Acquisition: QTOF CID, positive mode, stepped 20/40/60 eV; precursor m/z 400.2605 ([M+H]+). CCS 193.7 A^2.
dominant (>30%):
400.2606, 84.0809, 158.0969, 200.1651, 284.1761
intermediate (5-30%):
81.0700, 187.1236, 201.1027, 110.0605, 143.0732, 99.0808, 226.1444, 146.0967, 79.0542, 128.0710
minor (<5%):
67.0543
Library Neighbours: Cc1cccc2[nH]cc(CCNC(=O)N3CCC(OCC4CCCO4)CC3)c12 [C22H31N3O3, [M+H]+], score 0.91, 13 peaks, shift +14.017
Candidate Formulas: C20H34FN3O4 (-0.3 ppm), C23H33N3O3 (+2.6 ppm), C19H37F3NO2P (+4.6 ppm), C18H39F2N3S2 (-5.3 ppm), C18H33F4N3O2 (+5.8 ppm); 45 CHNOPSFCl formulas within 10 ppm
Formula: C23H33N3O3
Precursor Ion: C23H34N3O3+
Fragments: 284.1761 C17H22N3O+, 201.1027 C12H13N2O+, 200.1651 C11H22NO2+, 158.0969 C11H12N+, 143.0732 C10H9N+, 110.0605 C6H8NO+, 84.0809 C5H10N+, 81.0700 C6H9+
Smiles: Cc1cccc2c(CCNC(=O)N3CCC(OCC4CCCCO4)CC3)c[nH]c12
